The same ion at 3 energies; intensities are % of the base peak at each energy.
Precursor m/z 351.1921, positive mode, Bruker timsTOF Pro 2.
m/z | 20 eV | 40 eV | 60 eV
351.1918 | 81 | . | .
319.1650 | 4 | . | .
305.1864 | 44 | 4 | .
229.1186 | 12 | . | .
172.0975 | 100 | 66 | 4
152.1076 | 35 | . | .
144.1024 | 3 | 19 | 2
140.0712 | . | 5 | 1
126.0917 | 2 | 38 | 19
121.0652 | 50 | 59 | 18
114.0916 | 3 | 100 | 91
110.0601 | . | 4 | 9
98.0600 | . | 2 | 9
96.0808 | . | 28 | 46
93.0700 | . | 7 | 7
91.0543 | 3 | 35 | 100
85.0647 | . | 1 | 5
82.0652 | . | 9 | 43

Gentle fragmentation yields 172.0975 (C8H14NO3+) as the main ion, while stronger fragmentation makes 91.0543 (C7H7+) the main ion.
1. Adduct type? [M+H]+
2. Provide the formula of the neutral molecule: C18H26N2O5
3. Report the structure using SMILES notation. COCC1(C(=O)O)CCCN1CC(=O)N(C)Cc1ccccc1OC
